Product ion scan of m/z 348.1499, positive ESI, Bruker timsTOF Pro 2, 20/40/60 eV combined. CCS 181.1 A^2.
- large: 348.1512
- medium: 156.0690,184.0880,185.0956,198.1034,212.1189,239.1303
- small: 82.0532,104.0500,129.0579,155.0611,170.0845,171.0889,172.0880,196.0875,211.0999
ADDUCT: [M+H]+
NEUTRAL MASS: 347.1416
FRAGMENTS: 212.1189 C13H14N3+; 198.1034 C12H12N3+; 156.0690 C10H8N2+
FORMULA: C16H21N5O2S
GROUPS: aniline nitrogen; sulfonamide; benzene ring; piperazine; pyrimidine
NAME: N,N-dimethyl-4-(2-phenylpyrimidin-4-yl)piperazine-1-sulfonamide
SMILES: CN(C)S(=O)(=O)N1CCN(c2ccnc(-c3ccccc3)n2)CC1
